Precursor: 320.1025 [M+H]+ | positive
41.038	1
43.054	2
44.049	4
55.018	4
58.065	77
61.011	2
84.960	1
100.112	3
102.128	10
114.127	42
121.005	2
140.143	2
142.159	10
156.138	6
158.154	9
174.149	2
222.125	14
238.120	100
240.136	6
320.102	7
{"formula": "C9H23NO7P2", "neutral_losses": "H3O4P (phosphoric acid) to 222.125", "class": "Bisphosphonates", "name": "Ibandronic Acid", "smiles": "CCCCCN(C)CCC(O)(P(=O)(O)O)P(=O)(O)O", "instrument": "Orbitrap ID-X", "collision_energy": "merged NCE 20/30/60"}
